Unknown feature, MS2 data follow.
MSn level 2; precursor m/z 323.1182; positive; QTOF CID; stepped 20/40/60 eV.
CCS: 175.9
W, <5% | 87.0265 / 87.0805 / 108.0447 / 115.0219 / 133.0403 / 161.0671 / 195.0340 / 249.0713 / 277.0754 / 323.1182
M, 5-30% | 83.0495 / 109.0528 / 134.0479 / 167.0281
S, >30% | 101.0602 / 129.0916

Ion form [M+H]+; neutral M computed as 323.1182 - 1.0073 = 322.1109.
Taking C14H18N4O3S from the 60 candidates at 10 ppm (+3.0 ppm error, RDBE 8).
Top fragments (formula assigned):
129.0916 C7H13O2+, loss of C7H6N4OS
115.0219 C5H7OS+, loss of C9H12N4O2
101.0602 C5H9O2+, loss of C9H10N4OS
83.0495 C5H7O+, loss of C9H12N4O2S
Which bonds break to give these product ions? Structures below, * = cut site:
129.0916 *C(C)CCC(=O)OCC
115.0219 *SC(C)CCC(*)=O
101.0602 *CCC(=O)OCC
83.0495 *C(=O)CCC(*)C
Annotation: CCOC(=O)CCC(C)Sc1nnnn1-c1ccc(O)cc1, C14H18N4O3S
